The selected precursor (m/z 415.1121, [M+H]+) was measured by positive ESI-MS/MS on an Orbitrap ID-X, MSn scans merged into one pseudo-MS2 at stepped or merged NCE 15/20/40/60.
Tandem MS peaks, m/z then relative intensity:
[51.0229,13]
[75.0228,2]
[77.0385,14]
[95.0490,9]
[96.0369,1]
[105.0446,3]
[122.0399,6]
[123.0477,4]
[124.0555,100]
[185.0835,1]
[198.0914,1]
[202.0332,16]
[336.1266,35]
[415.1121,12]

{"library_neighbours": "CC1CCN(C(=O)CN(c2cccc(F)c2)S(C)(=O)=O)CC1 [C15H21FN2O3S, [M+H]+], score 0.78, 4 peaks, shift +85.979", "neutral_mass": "414.1050", "formula": "C21H19FN2O4S", "fragments": "336.1266 C20H17FN2O2+; 202.0332 C8H9FNO2S+; 124.0555 C7H7FN+; 95.0490 C6H7O+; 77.0385 C6H5+", "diagnostic_ions": "77.0385 = phenyl", "rdbe": "13", "smiles": "c1cc(Oc2ccccc2)ccc1NC(=O)CN(c1ccccc1F)S(C)(=O)=O", "name": "2-[2-fluoro(methylsulfonyl)anilino]-N-(4-phenoxyphenyl)acetamide"}
